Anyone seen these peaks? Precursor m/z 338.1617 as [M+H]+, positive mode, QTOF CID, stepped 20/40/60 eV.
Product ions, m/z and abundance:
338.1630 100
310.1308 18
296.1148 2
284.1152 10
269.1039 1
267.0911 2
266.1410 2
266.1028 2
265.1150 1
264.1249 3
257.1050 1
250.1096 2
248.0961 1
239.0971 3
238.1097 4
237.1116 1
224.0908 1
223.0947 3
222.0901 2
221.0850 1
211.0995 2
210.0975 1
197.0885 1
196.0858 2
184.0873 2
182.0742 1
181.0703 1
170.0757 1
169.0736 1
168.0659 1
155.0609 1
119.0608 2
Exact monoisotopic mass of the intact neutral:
337.1539
Annotate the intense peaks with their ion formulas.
310.1308 C16H16N5O2+, 284.1152 C14H14N5O2+, 238.1097 C13H12N5+
Formula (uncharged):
C18H19N5O2
What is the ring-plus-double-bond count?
12
Annotated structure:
Cc1nn(C)c2nc(C=Cc3cnn(C4CCC4)c3)cc(C(=O)O)c12
